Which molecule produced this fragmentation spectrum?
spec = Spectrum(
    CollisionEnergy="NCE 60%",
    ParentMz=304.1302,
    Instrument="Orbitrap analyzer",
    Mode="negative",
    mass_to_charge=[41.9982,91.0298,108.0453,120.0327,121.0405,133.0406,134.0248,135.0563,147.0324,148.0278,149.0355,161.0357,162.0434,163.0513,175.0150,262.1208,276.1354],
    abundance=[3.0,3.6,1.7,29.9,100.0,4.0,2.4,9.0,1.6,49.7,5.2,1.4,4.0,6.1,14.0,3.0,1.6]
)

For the [M-H]- case the neutral comes to 304.1302 + 1.0073 = 305.1375 Da.
Mass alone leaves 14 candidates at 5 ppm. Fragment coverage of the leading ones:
C15H19N3O4 -0.3 ppm, 100%
C13H21F2N3OS +0.4 ppm, 71%
C10H20ClN7O2 +2.5 ppm, 68%
C9H20N7O3P +3.1 ppm, 92%
The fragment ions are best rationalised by C15H19N3O4 (delta -0.3 ppm, RDBE 8).
Assigned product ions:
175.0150 C8H3N2O3-, loss of C7H15NO
163.0513 C8H7N2O2-, loss of C7H11NO2
162.0434 C8H6N2O2-, loss of C7H12NO2
149.0355 C7H5N2O2-, loss of C8H13NO2
148.0278 C7H4N2O2-, loss of C8H14NO2
135.0563 C7H7N2O-, loss of C8H11NO3
133.0406 C7H5N2O-, loss of C8H13NO3
121.0405 C6H5N2O-, loss of C9H13NO3
120.0327 C6H4N2O-, loss of C9H14NO3
Structural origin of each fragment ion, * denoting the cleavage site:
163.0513 *Nc1ccc2c(c1)OCC(=O)N2
162.0434 *Nc1ccc2c(c1)OCC(=O)N2
Structure: NC(C(=O)Nc1ccc2c(c1)OCC(=O)N2)C1CCOCC1 (C15H19N3O4).
Why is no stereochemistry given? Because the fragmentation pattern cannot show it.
